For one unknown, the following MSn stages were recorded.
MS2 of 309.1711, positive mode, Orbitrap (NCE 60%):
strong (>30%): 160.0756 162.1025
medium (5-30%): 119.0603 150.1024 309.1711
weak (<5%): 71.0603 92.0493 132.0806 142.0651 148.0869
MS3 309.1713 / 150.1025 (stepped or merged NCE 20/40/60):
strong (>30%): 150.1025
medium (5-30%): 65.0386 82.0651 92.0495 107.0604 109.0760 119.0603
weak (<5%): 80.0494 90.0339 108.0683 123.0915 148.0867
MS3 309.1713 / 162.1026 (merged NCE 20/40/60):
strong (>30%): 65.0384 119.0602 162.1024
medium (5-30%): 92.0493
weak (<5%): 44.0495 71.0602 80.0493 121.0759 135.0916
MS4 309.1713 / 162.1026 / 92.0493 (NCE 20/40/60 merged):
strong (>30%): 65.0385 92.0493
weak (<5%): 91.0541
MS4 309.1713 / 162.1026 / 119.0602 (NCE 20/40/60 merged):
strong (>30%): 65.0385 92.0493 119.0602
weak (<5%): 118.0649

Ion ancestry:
C18H21N4O+, minus C10H9NO gives C8H12N3+
C18H21N4O+, minus C9H9NO gives C9H12N3+, minus C3H6N2 gives C6H6N+
C18H21N4O+, minus C9H9NO gives C9H12N3+, minus C2H5N gives C7H7N2+
What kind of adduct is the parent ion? [M+H]+. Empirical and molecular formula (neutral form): C18H20N4O. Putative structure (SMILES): O=c1cccc2n1CC1CC2CN(c2ncnc3c2CCC3)C1.
